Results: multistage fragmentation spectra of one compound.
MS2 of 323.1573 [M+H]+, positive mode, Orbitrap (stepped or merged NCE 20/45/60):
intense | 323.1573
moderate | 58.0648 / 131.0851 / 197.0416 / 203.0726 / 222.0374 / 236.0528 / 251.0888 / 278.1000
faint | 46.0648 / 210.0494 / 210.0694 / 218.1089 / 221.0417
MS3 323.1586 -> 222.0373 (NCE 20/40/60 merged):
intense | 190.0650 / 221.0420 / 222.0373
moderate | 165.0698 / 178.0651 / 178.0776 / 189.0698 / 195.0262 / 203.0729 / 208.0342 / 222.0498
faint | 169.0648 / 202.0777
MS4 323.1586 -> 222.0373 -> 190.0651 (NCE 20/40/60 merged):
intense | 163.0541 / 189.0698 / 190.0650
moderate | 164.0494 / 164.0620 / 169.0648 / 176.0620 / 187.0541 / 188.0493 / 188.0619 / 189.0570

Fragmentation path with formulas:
C20H23N2S+ -(C6H15N)-> C14H8NS+ -(S)-> C14H8N+
- Proposed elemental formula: C20H22N2S
- Please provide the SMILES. CN(C)CCCC1c2ccccc2Sc2ccccc2C1C#N
